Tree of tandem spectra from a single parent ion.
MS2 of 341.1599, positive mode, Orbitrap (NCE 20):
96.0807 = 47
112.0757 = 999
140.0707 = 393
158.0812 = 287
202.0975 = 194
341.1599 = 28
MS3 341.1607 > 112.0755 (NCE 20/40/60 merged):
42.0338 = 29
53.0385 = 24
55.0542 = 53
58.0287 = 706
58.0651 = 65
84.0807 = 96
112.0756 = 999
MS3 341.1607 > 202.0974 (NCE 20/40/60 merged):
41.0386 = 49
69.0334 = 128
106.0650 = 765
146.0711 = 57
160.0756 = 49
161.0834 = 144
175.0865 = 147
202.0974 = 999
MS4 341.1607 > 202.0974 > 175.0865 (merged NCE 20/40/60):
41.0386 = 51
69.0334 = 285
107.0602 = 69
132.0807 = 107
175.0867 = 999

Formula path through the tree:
C18H21N4O3+ -(C12H11N3O2)-> C6H10NO+
C18H21N4O3+ -(C7H9NO2)-> C11H12N3O+ -(CHN)-> C10H11N2O+
Q: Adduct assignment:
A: [M+H]+
Q: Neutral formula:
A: C18H20N4O3
Q: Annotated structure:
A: CNC(=O)C1(c2nc(-c3ccc(N4CCCC4=O)cc3)no2)CCC1
